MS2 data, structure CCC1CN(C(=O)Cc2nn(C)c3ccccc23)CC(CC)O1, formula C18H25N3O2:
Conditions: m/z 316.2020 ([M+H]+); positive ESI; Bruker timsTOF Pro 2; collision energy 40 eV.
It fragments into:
145.0766 (100) C9H9N2+; 144.1390 (8) C8H18NO+; 126.1281 (8) C8H16N+; 118.0658 (6) C8H8N+; 173.0715 (4) C10H9N2O+;
91.0546 (3); 84.0810 (2) C5H10N+
